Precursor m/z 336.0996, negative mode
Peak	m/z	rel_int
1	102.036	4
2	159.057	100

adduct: [M-H]-
formula: C18H15N3O4
precursor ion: C18H14N3O4-
fragments: 159.057 C9H7N2O-; 102.036 C7H4N-
smiles: O=C(Cc1n[nH]c(=O)c2ccccc12)Nc1ccc2c(c1)OCCO2
instrument: Bruker timsTOF Pro 2
collision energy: 40 eV
ccs: 185.9
